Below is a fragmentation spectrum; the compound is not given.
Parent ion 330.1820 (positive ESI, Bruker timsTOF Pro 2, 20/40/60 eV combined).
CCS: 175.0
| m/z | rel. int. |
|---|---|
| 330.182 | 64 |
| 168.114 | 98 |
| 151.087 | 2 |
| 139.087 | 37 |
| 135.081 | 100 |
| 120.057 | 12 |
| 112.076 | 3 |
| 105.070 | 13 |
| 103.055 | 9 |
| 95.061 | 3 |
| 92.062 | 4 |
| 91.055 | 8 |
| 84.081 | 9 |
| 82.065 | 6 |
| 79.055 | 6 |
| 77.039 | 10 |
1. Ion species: [M+H-H2O]+
2. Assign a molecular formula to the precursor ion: C18H24N3O3+
3. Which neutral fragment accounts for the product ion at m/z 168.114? C10H10O2
4. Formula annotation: C18H25N3O4
5. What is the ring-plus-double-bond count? 8
6. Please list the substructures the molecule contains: amide; urea; benzene ring
7. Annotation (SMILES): CCOc1ccc(C2(CNC(=O)C3CNC(=O)N3)CCOCC2)cc1
8. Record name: N-{[4-(4-ethoxyphenyl)oxan-4-yl]methyl}-2-oxoimidazolidine-4-carboxamide
